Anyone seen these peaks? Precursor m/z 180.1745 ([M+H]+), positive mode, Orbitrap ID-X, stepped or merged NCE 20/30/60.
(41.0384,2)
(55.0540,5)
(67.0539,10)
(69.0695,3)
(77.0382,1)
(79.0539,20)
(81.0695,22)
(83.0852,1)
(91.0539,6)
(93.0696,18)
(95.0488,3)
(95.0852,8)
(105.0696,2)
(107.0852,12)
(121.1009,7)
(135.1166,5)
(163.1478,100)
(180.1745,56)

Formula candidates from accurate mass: C12H21N (-1.0 ppm). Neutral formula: C12H21N. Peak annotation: 163.1478 C12H19+; 81.0695 C6H9+; 79.0539 C6H7+. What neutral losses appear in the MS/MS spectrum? H3N (ammonia) to 163.1478. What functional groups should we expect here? primary amine. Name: rimantadine. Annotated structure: CC(N)C12CC3CC(CC(C3)C1)C2.
